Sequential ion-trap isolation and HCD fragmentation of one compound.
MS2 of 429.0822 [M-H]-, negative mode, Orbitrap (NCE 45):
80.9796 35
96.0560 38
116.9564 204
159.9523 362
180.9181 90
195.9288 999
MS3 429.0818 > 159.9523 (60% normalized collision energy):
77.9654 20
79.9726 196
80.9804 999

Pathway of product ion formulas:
C17H22ClN4O3S2- -(C13H20ClN3O)-> C4H2NO2S2-
Give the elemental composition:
C17H23ClN4O3S2
SMILES:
Cc1cc(NC(=O)C2CCN(S(=O)(=O)c3ccc(Cl)s3)CC2)n(C(C)C)n1
